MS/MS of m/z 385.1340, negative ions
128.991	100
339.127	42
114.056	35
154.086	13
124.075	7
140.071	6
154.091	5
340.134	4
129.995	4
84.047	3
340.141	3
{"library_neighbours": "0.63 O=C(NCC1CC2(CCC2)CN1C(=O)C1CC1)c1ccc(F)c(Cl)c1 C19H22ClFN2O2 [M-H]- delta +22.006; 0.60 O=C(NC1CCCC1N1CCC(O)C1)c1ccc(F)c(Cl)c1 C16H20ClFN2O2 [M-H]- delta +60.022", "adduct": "[M+HCOO]-", "neutral_mass": "340.1354", "formula": "C17H22ClFN2O2", "precursor_ion": "C18H23ClFN2O4-", "smiles": "CCN1CCC(NC(=O)C2CCOC2)C1c1ccc(Cl)c(F)c1", "instrument": "Bruker timsTOF Pro 2", "collision_energy": "40 eV", "ccs": "191.5"}
